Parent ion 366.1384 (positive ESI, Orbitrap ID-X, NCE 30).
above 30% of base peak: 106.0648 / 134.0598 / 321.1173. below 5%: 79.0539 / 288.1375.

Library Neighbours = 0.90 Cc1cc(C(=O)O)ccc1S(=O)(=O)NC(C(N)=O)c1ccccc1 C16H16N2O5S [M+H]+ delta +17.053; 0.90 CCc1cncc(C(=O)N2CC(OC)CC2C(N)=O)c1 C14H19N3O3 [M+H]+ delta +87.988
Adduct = [M+H]+
Formula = C19H19N5OS
Neutral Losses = CH3NO (formamide (or NH3 + CO)) to 321.1173
Smiles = CCc1c(C#N)c(SC(C(N)=O)c2ccccc2)nc(N(C)C)c1C#N
